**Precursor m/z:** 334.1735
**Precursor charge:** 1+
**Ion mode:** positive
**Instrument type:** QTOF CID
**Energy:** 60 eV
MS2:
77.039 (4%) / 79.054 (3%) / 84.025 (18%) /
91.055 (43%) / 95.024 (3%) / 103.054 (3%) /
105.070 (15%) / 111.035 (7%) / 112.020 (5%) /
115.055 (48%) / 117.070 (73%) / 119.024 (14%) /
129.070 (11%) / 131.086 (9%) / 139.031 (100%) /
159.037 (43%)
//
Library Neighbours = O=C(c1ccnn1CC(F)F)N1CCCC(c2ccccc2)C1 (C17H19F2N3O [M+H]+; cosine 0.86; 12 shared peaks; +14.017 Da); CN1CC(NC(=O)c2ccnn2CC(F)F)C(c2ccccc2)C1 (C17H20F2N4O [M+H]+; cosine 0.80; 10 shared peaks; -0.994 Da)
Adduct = [M+H]+
Candidate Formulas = C18H21F2N3O (+2.9 ppm), C10H25F2N5O3S (+4.8 ppm), C12H24ClN7O2 (-5.3 ppm); 33 CHNOPSFCl formulas within 10 ppm
Formula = C18H21F2N3O
Diagnostic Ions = 91.055 = benzyl/tropylium
Smiles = CC1CC(c2ccccc2)C(C)N1C(=O)c1ccnn1CC(F)F
Name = 1-(2,2-difluoroethyl)-5-(2,5-dimethyl-3-phenylpyrrolidine-1-carbonyl)-1H-pyrazole
